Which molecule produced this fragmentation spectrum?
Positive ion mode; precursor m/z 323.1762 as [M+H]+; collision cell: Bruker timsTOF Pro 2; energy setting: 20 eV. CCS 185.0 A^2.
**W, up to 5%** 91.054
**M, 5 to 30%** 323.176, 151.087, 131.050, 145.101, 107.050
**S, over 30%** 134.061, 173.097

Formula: C20H22N2O2
Smiles: C(CC(=O)NC1CC2(CCC2)Oc2ccccc21)c1ccccn1
